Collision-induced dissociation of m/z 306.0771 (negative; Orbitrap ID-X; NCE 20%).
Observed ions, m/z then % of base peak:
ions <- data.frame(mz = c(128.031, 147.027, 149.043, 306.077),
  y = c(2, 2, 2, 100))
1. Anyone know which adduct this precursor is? [M-H]-
2. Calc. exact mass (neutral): 307.0842
3. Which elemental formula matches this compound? C16H15F2NOS
4. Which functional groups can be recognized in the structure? amide, benzene ring, thiophene, aryl fluoride
5. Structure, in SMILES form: O=C(Nc1ccc(F)c(F)c1)C1(c2cccs2)CCCC1
